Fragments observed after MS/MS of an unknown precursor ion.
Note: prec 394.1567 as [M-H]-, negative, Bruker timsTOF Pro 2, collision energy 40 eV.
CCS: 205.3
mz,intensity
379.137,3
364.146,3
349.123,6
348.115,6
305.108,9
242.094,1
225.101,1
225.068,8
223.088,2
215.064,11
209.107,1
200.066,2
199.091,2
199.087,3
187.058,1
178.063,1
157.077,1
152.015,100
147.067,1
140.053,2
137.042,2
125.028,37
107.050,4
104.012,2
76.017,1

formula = C22H22FN3O3
smiles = COc1ccc(NC(=O)C2CCOC2c2ccnn2Cc2ccccc2)cc1F
